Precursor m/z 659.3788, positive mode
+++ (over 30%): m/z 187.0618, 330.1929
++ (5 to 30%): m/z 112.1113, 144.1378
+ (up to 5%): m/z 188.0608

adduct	[2M+H]+
formula	C17H23N5O2
fragments	330.1929 C17H24N5O2+, 187.0618 C9H7N4O+, 144.1378 C8H18NO+, 112.1113 C7H14N+
groups	methoxy; urea; pyridine; piperidine; pyrazole
smiles	COC1CCN(C(=O)Nc2cnn(-c3ccncc3)c2)CC1(C)C
instrument	Bruker timsTOF Pro 2
collision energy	60 eV
ccs	278.5
